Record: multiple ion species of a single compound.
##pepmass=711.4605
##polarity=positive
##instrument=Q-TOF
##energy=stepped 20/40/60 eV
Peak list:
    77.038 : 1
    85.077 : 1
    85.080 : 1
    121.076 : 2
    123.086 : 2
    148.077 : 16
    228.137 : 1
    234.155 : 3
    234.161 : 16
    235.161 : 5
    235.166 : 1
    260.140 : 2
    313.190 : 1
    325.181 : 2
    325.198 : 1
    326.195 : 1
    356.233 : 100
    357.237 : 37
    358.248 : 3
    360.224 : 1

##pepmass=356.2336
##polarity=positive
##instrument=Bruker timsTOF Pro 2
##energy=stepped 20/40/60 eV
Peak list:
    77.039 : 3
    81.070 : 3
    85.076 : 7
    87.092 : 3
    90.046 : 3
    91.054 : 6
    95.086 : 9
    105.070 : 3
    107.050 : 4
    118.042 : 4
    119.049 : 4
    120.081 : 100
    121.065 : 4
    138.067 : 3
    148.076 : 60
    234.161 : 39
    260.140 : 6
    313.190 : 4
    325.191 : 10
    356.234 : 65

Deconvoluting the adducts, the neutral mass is 355.2266 from 711.4605 as [2M+H]+, 355.2263 from 356.2336 as [M+H]+.
{"formula": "C21H29N3O2", "fragments": "from the [M+H]+ precursor, 325.191 C20H25N2O2+; 234.161 C13H20N3O+; 148.076 C9H10NO+; 120.081 C8H10N+; 95.086 C7H11+", "smiles": "CNC(=O)c1ccc(CN2CCN(C(=O)CC3CCC4CC34)CC2)cc1"}
